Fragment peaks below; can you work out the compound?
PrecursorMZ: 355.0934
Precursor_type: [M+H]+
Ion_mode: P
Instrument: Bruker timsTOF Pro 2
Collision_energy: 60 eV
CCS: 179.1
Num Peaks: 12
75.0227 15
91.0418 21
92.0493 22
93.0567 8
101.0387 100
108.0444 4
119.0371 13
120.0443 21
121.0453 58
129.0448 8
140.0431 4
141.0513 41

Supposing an [M+H]+ ion, M works out to 355.0934 - 1.0073 = 354.0861 Da.
Within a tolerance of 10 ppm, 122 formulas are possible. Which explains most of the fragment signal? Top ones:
C15H15FN2O7 -0.6 ppm, 100%
C16H14ClF3N4 +0.6 ppm, 100%
C11H11F5N6O2 -0.7 ppm, 100%
C19H10N6O2 -1.1 ppm, 100%
C16H16F2N2O3S +3.3 ppm, 100%
Spectrum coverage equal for C16H16F2N2O3S and C19H10N6O2. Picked C16H16F2N2O3S, +3.3 ppm, RDBE 9.
Assigned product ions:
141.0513 C8H7F2+, loss of C8H10N2O3S
121.0453 C8H6F+, loss of C8H11FN2O3S
120.0443 C7H6NO+, loss of C9H11F2NO2S
101.0387 C8H5+, loss of C8H12F2N2O3S
92.0493 C6H6N+, loss of C10H11F2NO3S
91.0418 C6H5N+, loss of C10H12F2NO3S
75.0227 C6H3+, loss of C10H14F2N2O3S
Proposed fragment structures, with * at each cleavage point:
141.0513 *CCc1c(F)cccc1F
92.0493 *Nc1cccc(*)c1
91.0418 *Nc1cccc(*)c1
75.0227 *c1cccc(*)c1
We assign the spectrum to N-[2-(2,6-difluorophenyl)ethyl]-3-methanesulfonamidobenzamide, formula C16H16F2N2O3S, SMILES CS(=O)(=O)Nc1cccc(C(=O)NCCc2c(F)cccc2F)c1.
